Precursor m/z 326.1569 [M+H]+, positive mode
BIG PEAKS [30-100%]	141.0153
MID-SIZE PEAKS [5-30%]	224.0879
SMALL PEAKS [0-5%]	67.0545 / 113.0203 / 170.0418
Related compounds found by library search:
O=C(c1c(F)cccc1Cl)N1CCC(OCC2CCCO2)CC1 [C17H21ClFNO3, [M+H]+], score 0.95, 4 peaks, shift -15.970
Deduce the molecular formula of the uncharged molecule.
C17H21F2NO3
Can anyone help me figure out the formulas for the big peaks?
224.0879 C12H12F2NO+, 170.0418 C8H6F2NO+, 141.0153 C7H3F2O+, 113.0203 C6H3F2+
In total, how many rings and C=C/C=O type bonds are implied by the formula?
7
Identify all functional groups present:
amide; benzene ring; piperidine; aryl fluoride
Predicted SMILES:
O=C(c1cccc(F)c1F)N1CCC(OC2CCOCC2)CC1
Molecule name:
1-(2,3-difluorobenzoyl)-4-(oxan-4-yloxy)piperidine
Instrument:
Bruker timsTOF Pro 2
Collision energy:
40 eV
Collision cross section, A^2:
177.9
